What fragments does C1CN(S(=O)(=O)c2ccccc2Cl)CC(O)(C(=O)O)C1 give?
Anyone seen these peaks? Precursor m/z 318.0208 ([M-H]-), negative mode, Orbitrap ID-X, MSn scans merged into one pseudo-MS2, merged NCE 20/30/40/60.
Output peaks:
**over 30%** 318.0203 [C12H13ClNO5S-]	274.0308 [C11H13ClNO3S-]	189.9734 [C6H5ClNO2S-]	126.0115	77.9654 [NO2S-]
**5 to 30%** 282.0438 [C12H12NO5S-]	238.0542 [C11H12NO3S-]	90.0349 [C6H4N-]
**up to 5%** 153.9967 [C6H4NO2S-]	141.0017 [C6H5O2S-]	108.0217	78.9733 [HNO2S-]	63.9623 [O2S-]	61.9705 [NOS-]
